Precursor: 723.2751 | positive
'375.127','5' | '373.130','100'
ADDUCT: [2M+Na]+
FORMULA: C16H22N4O3S
SMILES: COc1ccc(OC)c(C(C)NC(=O)C(C)Sc2nncn2C)c1
INSTRUMENT: Bruker timsTOF Pro 2
COLLISION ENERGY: 20/40/60 eV combined
CCS: 254.6
